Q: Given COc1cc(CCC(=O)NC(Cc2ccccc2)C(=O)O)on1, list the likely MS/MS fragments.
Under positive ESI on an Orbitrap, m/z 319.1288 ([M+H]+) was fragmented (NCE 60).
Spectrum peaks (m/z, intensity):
Abundant, over 30%: [120.0803]
Less abundant, 5 to 30%: [83.0362, 103.0538, 126.0545]
Low abundance, up to 5%: [55.0176, 93.0695]
